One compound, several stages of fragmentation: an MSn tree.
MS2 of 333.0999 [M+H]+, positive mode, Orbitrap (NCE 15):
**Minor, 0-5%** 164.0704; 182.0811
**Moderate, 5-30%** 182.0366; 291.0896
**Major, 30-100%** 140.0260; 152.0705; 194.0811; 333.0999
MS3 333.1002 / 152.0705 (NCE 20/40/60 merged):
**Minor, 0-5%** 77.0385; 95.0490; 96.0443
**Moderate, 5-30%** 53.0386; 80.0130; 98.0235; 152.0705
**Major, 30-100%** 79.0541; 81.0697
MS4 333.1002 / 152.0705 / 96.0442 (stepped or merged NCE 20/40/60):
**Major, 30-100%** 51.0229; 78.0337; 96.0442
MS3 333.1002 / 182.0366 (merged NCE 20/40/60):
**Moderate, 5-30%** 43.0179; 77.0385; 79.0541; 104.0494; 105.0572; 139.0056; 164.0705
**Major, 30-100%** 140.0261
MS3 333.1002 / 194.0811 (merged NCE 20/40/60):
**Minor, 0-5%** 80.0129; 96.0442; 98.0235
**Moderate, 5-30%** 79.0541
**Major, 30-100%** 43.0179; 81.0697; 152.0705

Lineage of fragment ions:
C17H18ClN2O3+, minus C9H8ClNO gives C8H10NO2+, minus C3H4O gives C5H6NO+
C17H18ClN2O3+, minus C8H9NO2 gives C9H9ClNO+
{"formula": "C17H17ClN2O3", "smiles": "CC(=O)N(CN1C(=O)C2CC=CCC2C1=O)c1cccc(Cl)c1"}
